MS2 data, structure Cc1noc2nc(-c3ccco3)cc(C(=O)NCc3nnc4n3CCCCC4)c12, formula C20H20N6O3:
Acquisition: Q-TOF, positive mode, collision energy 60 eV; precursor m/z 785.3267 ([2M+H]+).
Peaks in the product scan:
> 30 %: 150.103 [C8H12N3+] / 393.168 [C20H21N6O3+] | 5–30 %: 244.072 [C12H10N3O3+] | ≤ 5 %: 227.046 [C12H7N2O3+]
